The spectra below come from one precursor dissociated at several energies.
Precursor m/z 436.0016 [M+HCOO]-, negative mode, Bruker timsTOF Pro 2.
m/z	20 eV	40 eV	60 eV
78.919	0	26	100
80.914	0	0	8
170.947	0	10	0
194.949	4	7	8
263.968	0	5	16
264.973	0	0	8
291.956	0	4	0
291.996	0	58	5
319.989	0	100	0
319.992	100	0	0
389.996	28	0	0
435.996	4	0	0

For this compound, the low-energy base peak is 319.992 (C14H11BrNO3-) and the high-energy base peak is 78.919 (Br-).
Question: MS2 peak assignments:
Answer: 389.996 C15H12BrF3NO3-; 319.992 C14H11BrNO3-; 319.989 C15H9BrF2N-; 78.919 Br-
Question: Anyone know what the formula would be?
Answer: C15H13BrF3NO3
Question: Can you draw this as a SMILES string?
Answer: O=C(c1cc2cc(Br)ccc2o1)N1CCCC1C(O)C(F)(F)F
